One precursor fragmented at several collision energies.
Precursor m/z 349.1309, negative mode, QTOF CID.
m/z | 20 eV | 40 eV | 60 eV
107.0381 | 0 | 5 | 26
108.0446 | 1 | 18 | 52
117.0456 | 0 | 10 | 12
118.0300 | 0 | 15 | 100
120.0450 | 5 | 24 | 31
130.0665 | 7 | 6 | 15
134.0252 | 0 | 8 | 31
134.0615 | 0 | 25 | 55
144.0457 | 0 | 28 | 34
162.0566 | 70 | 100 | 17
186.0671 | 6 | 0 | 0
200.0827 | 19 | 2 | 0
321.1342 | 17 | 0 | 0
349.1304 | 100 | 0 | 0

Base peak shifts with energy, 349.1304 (C19H17N4O3-) first, then 118.0300 (C7H4NO-) at the top of the ramp.
Which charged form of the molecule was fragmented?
[M-H]-
Which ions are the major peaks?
321.1342 C18H17N4O2-; 162.0566 C9H8NO2-; 144.0457 C9H6NO-; 134.0615 C8H8NO-; 134.0252 C7H4NO2-; 130.0665 C9H8N-; 120.0450 C7H6NO-; 118.0300 C7H4NO-
Which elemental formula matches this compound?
C19H18N4O3
Common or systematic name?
N-({imidazo[1,2-a]pyridin-7-yl}methyl)-2-(2-methyl-3-oxo-3,4-dihydro-2H-1,4-benzoxazin-4-yl)acetamide
Suggested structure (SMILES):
CC1Oc2ccccc2N(CC(=O)NCc2ccn3ccnc3c2)C1=O
